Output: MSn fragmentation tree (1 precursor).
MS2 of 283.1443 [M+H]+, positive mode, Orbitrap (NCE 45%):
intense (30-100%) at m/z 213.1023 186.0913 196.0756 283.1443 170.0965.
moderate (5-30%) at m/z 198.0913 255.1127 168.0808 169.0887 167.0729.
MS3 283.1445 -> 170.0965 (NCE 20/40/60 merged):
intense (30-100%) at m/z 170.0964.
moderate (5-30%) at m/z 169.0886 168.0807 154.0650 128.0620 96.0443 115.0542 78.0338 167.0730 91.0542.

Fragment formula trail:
C17H19N2O2+ -(C5H7NO2)-> C12H12N+
Formula	C17H18N2O2
Smiles	Cc1cccc(-c2cncc(C(=O)NC3CCOC3)c2)c1
